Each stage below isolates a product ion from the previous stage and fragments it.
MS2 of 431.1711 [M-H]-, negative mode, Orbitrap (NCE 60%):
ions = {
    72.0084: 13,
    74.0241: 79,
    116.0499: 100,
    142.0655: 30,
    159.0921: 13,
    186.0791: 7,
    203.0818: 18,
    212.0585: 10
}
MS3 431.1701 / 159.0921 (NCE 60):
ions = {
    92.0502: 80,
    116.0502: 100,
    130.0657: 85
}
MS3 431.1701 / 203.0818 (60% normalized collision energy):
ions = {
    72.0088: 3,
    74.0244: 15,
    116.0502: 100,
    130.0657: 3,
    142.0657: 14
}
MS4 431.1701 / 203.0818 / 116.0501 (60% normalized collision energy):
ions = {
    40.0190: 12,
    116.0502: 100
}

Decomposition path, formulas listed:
C24H23N4O4-, minus C14H12N2O4 gives C10H11N2-
C24H23N4O4-, minus C13H12N2O2 gives C11H11N2O2-, minus C3H5NO2 gives C8H6N-
Question: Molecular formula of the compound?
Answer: C24H24N4O4
Question: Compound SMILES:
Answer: COc1ccc(-c2n[nH]c(C)c2CC(=O)NC(Cc2c[nH]c3ccccc23)C(=O)O)cc1
